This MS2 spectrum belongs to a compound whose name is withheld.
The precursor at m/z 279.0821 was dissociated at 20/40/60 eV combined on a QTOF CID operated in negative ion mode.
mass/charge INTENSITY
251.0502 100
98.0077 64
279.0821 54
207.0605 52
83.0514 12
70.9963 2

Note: [M-H]- assumed; M = 279.0821 + 1.0073 = 280.0894 Da.
35 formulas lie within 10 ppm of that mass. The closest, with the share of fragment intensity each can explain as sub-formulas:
C8H11F3N6O2 -0.6 ppm, 100%
C9H15F2N4O2P -2.5 ppm, 100%
C13H16N2O3S +4.3 ppm, 100%
C8H17ClN6OS +7.4 ppm, 100%
C10H14F2N2O5 +8.2 ppm, 100%
Both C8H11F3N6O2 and C13H16N2O3S rationalize the MS/MS pattern to the same extent, and the correct formula is C13H16N2O3S (+4.3 ppm, RDBE 7).
With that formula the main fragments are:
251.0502 C11H11N2O3S-, loss of ethylene (C2H4)
207.0605 C10H11N2OS-, loss of C3H4O2
98.0077 C4H4NS-, loss of C9H11NO3
83.0514 C5H7O-, loss of C8H8N2O2S
The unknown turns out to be 2-{[1-(4-methyl-1,3-thiazol-2-yl)cyclobutyl]carbamoyl}cyclopropane-1-carboxylic acid; its formula is C13H16N2O3S and its SMILES is Cc1csc(C2(NC(=O)C3CC3C(=O)O)CCC2)n1.
